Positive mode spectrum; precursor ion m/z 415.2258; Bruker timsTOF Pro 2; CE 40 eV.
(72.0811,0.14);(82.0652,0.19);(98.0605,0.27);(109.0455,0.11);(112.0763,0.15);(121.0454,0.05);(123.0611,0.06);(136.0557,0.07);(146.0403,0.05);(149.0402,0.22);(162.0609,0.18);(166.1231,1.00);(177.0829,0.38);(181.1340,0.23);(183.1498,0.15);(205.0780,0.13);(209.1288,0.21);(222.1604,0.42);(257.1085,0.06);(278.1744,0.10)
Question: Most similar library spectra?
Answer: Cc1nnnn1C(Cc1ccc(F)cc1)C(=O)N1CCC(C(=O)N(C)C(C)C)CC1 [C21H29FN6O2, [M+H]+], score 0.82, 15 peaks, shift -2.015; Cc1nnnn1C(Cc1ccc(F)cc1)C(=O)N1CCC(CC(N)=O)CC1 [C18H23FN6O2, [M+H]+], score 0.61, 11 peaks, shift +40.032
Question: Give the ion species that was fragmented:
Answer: [M+H]+
Question: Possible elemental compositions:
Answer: C15H35ClN6O3S (+1.3 ppm), C21H27FN6O2 (+1.4 ppm), C20H32ClFN4O2 (-3.0 ppm), C19H37F2O3PS (+3.9 ppm), C15H32ClFN6O4 (+6.7 ppm); 89 CHNOPSFCl formulas within 10 ppm
Question: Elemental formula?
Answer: C21H27FN6O2
Question: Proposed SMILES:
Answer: Cc1nnnn1C(Cc1ccc(F)cc1)C(=O)N1CCC(C(=O)N2CCCC2)CC1
